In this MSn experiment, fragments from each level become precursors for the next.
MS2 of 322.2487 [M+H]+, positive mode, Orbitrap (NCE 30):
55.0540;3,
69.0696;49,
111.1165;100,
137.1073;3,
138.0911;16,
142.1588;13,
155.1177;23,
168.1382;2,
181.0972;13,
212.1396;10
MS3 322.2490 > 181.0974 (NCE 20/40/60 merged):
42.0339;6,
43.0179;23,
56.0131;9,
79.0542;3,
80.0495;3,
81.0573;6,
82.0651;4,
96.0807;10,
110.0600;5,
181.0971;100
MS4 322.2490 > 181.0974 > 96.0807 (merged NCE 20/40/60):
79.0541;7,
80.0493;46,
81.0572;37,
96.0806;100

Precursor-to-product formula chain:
C18H32N3O2+ -(C9H19N)-> C9H13N2O2+ -(C3H3NO2)-> C6H10N+
What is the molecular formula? C18H31N3O2
Canonical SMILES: Cc1noc(C)c1C(C)CNC(=O)N(C)C1CCC(C)(C)CC1
